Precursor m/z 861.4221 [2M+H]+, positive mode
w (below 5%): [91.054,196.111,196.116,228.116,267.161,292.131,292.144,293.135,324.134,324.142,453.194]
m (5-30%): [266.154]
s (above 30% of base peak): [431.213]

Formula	C27H27FN2O2
Smiles	O=C(NCCc1ccc(F)cc1)C1CCC(=O)N(Cc2ccccc2)C1c1ccccc1
Name	1-benzyl-N-[2-(4-fluorophenyl)ethyl]-6-oxo-2-phenylpiperidine-3-carboxamide
Instrument	Bruker timsTOF Pro 2
Collision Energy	40 eV
Ccs	294.0
